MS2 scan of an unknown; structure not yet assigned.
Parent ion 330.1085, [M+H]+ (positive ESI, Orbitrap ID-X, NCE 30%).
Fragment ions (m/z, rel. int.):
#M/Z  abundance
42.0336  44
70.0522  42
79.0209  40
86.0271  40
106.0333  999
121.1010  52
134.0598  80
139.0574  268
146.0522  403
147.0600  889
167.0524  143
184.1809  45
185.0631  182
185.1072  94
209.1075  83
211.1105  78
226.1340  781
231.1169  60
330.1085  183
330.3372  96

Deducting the [M+H]+ adduct from the precursor gives 330.1085 - 1.0073 = 329.1012 Da.
Within 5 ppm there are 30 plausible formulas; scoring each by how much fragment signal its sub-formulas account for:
C14H17F2N3O2S +0.8 ppm, 97%
C9H18ClF2N7S +3.4 ppm, 88%
C9H12F5N7O -3.4 ppm, 70%
C17H16FN3OS +4.3 ppm, 76%
Most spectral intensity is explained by C14H17F2N3O2S; it sits at +0.8 ppm with RDBE 7.
Assign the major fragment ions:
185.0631 C9H13O2S+, loss of C5H5F2N3
167.0524 C9H11OS+, loss of C5H7F2N3O
146.0522 C5H6F2N3+, loss of C9H12O2S
139.0574 C8H11S+, loss of C6H7F2N3O2
121.1010 C9H13+, loss of C5H5F2N3O2S
Structural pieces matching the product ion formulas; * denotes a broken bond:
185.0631 *S(=O)(=O)c1c(C)cc(C)cc1C
146.0522 *Nc1c(C(F)F)n[nH]c1C
121.1010 *c1c(C)cc(C)cc1C
The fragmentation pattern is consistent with Cc1cc(C)c(S(=O)(=O)Nc2c(C(F)F)n[nH]c2C)c(C)c1, formula C14H17F2N3O2S.
